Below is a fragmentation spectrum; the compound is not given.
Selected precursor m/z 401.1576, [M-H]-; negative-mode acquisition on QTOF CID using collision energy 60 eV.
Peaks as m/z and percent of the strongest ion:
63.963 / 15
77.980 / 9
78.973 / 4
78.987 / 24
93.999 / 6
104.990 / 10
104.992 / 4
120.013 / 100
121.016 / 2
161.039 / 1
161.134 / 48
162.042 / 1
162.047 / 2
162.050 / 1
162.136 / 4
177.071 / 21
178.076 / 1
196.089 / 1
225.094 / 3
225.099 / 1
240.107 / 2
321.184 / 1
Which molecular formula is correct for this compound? C18H30N2O4S2. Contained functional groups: sulfonamide, benzene ring, piperidine. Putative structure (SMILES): Cc1cc(C(C)(C)C)cc(C)c1S(=O)(=O)N1CCC(NS(C)(=O)=O)CC1.
